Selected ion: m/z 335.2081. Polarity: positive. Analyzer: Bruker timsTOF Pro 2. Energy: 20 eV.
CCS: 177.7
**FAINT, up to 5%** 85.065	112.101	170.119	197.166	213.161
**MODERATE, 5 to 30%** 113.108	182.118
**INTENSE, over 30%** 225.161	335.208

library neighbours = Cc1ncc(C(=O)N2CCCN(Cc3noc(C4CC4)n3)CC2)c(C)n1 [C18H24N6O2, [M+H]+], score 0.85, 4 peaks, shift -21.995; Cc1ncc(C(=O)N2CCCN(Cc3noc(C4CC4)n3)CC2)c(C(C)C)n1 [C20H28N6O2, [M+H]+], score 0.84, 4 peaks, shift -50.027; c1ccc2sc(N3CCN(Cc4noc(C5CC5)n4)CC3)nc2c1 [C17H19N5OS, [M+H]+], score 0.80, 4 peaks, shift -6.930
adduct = [M+H]+
formula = C17H26N4O3
smiles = CC1CCOC1C(=O)N1CCCN(Cc2noc(C3CC3)n2)CC1
